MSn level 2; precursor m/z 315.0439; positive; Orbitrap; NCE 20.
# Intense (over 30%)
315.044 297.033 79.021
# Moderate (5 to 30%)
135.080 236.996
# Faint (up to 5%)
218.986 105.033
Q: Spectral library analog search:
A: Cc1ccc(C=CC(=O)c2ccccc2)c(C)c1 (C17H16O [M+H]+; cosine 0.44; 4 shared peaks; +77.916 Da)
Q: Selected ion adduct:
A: [M+H]+
Q: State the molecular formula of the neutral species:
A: C15H10N2O4S
Q: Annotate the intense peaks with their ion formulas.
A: 297.033 C15H9N2O3S+, 236.996 C9H5N2O4S+, 218.986 C9H3N2O3S+
Q: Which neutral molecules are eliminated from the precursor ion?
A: H2O (water) to 297.033, C6H6 (benzene) to 236.996
Q: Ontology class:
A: Organic oxygen compounds > Organooxygen compounds > Carbonyl compounds
Q: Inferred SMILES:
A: Nc1c(C(=O)c2ccccc2)sc2[nH]c(=O)c(C(=O)O)cc12
